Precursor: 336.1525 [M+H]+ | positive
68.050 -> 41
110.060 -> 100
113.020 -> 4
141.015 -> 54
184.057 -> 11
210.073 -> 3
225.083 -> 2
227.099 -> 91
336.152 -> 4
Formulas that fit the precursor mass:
C18H23FNO2P (+0.5 ppm), C17H19F2N3O2 (+2.1 ppm), C13H25ClF3NO3 (-6.8 ppm); 45 CHNOPSFCl formulas within 10 ppm
Which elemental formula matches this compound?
C17H19F2N3O2
Identify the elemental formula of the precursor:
C17H20F2N3O2+
What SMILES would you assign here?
Cc1noc(C)c1CN1CCN(C(=O)c2c(F)cccc2F)CC1
Which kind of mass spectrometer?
Bruker timsTOF Pro 2
Energy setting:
stepped 20/40/60 eV
Collision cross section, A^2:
180.2
